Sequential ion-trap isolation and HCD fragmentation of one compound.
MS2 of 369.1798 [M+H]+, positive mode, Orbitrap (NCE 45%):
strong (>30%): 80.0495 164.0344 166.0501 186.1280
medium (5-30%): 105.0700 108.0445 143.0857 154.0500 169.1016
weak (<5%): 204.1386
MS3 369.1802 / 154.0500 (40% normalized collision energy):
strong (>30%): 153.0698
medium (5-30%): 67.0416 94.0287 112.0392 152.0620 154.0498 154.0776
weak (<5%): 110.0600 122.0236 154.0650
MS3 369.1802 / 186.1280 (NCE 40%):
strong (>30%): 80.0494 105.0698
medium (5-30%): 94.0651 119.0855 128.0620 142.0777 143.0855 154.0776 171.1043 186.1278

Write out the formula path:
C21H25N2O4+, minus C8H9NO4 gives C13H16N+
Formula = C21H24N2O4
Smiles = COC(=O)c1cncc(C(=O)N2CCC(C(O)c3ccccc3C)CC2)c1
